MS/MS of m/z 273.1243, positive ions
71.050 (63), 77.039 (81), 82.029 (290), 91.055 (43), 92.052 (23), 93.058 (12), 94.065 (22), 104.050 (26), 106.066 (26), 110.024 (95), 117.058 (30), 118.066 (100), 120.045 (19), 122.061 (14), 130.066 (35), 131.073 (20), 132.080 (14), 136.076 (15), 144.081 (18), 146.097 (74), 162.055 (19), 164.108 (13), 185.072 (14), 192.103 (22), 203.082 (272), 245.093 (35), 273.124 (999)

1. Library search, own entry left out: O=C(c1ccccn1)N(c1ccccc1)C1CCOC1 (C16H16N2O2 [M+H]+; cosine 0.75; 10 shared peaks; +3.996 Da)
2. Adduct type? [M+H]+
3. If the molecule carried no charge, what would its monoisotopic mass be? 272.1161
4. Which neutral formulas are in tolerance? C10H19F3N2OS (0.0 ppm), C9H22Cl2N4O (-0.2 ppm), C13H21O4P (-2.7 ppm), C14H21ClO3 (-3.3 ppm), C15H16N2O3 (+3.4 ppm); 28 CHNOPSFCl formulas within 10 ppm
5. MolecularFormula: C15H16N2O3
6. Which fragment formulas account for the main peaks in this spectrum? 203.082 C11H11N2O2+; 118.066 C8H8N+; 110.024 C5H4NO2+; 82.029 C4H4NO+; 77.039 C6H5+
7. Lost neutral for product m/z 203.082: C4H6O
8. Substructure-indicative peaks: 77.039 = phenyl
9. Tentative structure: Cc1cc(C(=O)N(c2ccccc2)C2CCOC2)on1
10. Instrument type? Bruker timsTOF Pro 2
11. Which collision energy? 20/40/60 eV combined
